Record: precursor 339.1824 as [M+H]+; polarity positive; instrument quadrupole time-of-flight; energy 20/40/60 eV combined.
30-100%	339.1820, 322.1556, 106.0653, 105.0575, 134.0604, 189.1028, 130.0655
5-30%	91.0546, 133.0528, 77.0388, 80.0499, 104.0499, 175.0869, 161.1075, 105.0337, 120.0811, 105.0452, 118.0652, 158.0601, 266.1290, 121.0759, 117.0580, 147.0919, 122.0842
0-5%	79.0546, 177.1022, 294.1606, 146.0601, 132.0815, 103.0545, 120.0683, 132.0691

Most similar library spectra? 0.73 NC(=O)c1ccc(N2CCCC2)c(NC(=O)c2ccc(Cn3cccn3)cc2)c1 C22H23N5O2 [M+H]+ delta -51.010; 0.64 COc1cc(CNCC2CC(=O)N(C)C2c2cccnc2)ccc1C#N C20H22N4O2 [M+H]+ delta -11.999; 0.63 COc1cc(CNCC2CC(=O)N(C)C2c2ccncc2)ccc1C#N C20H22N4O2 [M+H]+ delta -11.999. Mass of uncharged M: 338.1743. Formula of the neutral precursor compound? C19H22N4O2. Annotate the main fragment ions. 322.1556 C19H20N3O2+; 189.1028 C11H13N2O+; 134.0604 C8H8NO+; 130.0655 C9H8N+; 106.0653 C7H8N+; 105.0575 C7H7N+; 91.0546 C7H7+; 77.0388 C6H5+. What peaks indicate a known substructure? 91.0546 = benzyl/tropylium, 77.0388 = phenyl. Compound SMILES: CN1C(=O)CC(CNCc2ccc(C(N)=O)cc2)C1c1ccncc1.
